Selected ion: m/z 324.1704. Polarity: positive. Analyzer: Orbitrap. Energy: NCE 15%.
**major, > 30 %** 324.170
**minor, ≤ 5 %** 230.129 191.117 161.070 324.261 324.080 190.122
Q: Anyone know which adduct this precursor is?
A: [M+H]+
Q: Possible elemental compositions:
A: C19H21N3O2 (-0.8 ppm), C11H25N5O4S (+1.2 ppm), C11H23ClFN7O (-1.7 ppm), C13H27Cl2N5 (-3.8 ppm); 14 CHNOPSFCl formulas within 5 ppm
Q: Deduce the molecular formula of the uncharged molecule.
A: C19H21N3O2
